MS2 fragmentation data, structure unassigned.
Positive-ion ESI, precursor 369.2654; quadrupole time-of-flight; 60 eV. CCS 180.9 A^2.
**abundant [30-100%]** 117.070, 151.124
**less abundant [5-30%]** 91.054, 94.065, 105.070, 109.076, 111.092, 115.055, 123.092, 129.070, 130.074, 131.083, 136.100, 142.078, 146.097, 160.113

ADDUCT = [M+H]+
FORMULA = C22H32N4O
SMILES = Cc1nn(C)c(C)c1CC(C)NC(=O)N1CCc2ccccc2C(C)(C)C1
